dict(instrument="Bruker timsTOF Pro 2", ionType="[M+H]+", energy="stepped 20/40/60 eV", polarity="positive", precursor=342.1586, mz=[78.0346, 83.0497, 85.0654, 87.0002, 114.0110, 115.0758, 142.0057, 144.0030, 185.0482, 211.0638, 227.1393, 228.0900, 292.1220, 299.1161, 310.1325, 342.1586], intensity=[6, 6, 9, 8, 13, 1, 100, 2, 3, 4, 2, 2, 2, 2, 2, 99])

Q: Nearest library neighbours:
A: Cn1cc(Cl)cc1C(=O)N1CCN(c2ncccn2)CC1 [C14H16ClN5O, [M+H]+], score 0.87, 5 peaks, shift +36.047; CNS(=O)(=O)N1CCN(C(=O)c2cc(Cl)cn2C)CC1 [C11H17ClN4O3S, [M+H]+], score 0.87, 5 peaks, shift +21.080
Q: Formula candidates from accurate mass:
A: C12H25F2N5S2 (-1.8 ppm), C16H24ClN3O3 (+2.1 ppm), C14H23ClF3N3O (+9.2 ppm); 46 CHNOPSFCl formulas within 10 ppm
Q: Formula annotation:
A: C16H24ClN3O3
Q: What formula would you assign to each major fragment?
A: 142.0057 C6H5ClNO+, 114.0110 C5H5ClN+, 85.0654 C5H9O+
Q: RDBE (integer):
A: 6
Q: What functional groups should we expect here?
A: amide, methoxy, tertiary amine, piperazine, aryl chloride
Q: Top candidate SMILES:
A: COC1COCCC1N1CCN(C(=O)c2cc(Cl)cn2C)CC1
